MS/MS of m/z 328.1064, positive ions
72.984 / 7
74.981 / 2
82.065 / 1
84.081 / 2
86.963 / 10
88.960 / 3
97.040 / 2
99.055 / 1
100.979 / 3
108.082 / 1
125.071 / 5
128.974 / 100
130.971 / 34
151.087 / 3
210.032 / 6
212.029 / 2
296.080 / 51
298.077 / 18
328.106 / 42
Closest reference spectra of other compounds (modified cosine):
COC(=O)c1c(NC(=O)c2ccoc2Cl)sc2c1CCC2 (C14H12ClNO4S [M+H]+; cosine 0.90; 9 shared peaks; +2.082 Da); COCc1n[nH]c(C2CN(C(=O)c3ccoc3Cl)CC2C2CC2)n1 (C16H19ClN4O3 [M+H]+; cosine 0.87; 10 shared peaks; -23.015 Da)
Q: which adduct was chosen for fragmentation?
[M+H]+
Candidate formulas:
C9H15F2N5O6 (+0.3 ppm), C10H19FN3O6P (-1.3 ppm), C14H18ClN3O4 (+1.7 ppm), C14H21Cl2F2NO (+7.0 ppm), C13H15F2N5OS (+7.9 ppm); 59 CHNOPSFCl formulas within 10 ppm
Write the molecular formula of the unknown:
C14H18ClN3O4
Canonical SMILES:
COCCN1C(=O)NC2CN(C(=O)c3ccoc3Cl)CCC21
MS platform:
Bruker timsTOF Pro 2
Collision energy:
stepped 20/40/60 eV
CCS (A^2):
163.9
